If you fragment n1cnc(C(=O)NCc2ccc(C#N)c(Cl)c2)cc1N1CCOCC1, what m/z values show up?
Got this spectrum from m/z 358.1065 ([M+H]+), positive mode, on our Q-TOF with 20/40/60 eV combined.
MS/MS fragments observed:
strong (>30%): 137.0712 150.0110 [C8H5ClN+] 358.1077 [C17H17ClN5O2+]
medium (5-30%): 114.0342 [C8H4N+] 123.0000 [C7H4Cl+]
weak (<5%): 93.0452 177.0773 [C8H9N4O+] 340.0967 [C17H15ClN5O+]
